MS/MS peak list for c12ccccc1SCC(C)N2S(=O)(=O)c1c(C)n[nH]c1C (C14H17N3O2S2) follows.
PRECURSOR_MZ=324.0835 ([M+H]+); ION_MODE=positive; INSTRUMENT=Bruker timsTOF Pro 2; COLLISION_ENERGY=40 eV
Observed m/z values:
96.069 233 "C5H8N2+" | 97.076 234 "C5H9N2+" | 118.065 103 "C8H8N+" | 149.030 236 "C8H7NS+" | 150.038 999 "C8H8NS+" | 161.039 317 | 164.054 188 "C9H10NS+" | 165.061 347 "C9H11NS+"
